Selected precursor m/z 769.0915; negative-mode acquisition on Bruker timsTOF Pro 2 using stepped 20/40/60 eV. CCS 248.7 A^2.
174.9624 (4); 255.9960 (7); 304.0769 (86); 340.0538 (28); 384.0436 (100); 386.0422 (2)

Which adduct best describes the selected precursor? [2M-H]-
If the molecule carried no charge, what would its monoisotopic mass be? 385.0499
Which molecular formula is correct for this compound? C15H16ClN3O5S
Formula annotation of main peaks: 174.9624 C6H4ClO2S-
Annotated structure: O=C(O)c1ccc(S(=O)(=O)Nc2ccn(C3CCOCC3)n2)cc1Cl
Compound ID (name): 2-chloro-4-{[1-(oxan-4-yl)-1H-pyrazol-3-yl]sulfamoyl}benzoic acid
